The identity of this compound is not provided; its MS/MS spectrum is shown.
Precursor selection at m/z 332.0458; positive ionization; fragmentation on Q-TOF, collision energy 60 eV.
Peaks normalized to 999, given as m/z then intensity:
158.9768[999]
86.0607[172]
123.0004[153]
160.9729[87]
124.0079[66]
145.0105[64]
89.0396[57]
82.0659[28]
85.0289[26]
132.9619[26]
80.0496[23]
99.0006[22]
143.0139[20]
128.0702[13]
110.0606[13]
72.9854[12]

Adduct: [M+H]+
Formula: C14H15Cl2NO4
Smiles: O=C(O)CC1CN(C(=O)Cc2cc(Cl)ccc2Cl)CCO1
